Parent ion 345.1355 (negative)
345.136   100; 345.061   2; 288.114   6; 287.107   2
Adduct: [M-H]-
Formula: C20H18N4O2
Precursor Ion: C20H17N4O2-
Smiles: CNC(=O)c1cc2cc(NC(=O)Cc3c[nH]c4ccccc34)ccc2[nH]1
Instrument: Orbitrap ID-X
Collision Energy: NCE 20%
